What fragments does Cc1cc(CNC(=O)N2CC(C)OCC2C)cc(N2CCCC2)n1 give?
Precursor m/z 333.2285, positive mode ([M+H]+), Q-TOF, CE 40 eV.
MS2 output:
mass_to_charge = 176.0827 height = 6 assignment = C9H10N3O+ / mass_to_charge = 216.1139 height = 7 assignment = C12H14N3O+ / mass_to_charge = 218.1297 height = 100 assignment = C12H16N3O+
